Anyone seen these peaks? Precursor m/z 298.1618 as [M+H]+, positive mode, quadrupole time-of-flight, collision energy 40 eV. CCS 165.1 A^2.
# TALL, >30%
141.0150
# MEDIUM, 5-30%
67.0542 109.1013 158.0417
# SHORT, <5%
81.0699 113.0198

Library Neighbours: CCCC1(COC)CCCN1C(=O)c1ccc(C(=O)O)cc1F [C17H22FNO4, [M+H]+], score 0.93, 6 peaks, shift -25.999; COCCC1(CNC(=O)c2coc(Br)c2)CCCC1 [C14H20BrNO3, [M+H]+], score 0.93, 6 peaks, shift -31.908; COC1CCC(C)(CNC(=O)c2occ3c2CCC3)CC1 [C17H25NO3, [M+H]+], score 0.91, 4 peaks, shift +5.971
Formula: C16H21F2NO2
Fragments: 158.0417 C7H6F2NO+, 141.0150 C7H3F2O+, 109.1013 C8H13+
Smiles: C1CCC(CCOC)(CNC(=O)c2cc(F)ccc2F)C1
Name: 2,5-difluoro-N-{[1-(2-methoxyethyl)cyclopentyl]methyl}benzamide
